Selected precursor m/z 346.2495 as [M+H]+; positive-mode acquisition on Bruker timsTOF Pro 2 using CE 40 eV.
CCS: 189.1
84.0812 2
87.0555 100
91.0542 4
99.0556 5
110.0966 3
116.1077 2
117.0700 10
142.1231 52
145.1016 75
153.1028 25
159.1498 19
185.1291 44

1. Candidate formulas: C17H32FN3O3 (-1.6 ppm), C20H31N3O2 (+1.7 ppm), C18H36NO3P (-3.1 ppm), C17H32F5N (-9.5 ppm), C25H31N (-9.9 ppm); 15 CHNOPSFCl formulas within 10 ppm
2. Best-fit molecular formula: C20H31N3O2
3. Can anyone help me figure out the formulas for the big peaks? 185.1291 C9H17N2O2+, 153.1028 C8H13N2O+, 145.1016 C11H13+, 142.1231 C8H16NO+, 87.0555 C3H7N2O+
4. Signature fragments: 91.0542 = benzyl/tropylium; 84.0812 = tetrahydropyridinium (piperidine type)
5. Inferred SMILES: COC1CCN(CCNC(=O)NC2CCCCc3ccccc32)CC1
